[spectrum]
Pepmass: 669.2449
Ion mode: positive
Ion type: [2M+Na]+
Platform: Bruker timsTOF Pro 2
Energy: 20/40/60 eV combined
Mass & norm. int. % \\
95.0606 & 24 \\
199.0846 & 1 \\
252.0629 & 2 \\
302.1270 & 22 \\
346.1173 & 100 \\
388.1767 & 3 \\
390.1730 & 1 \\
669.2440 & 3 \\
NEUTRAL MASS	323.1270
FORMULA	C18H17N3O3
GROUPS	ester; benzene ring; pyrazole
SMILES	Cn1cc(COC(=O)c2nc(-c3ccccc3)oc2C2CC2)cn1
NAME	(1-methyl-1H-pyrazol-4-yl)methyl 5-cyclopropyl-2-phenyl-1,3-oxazole-4-carboxylate
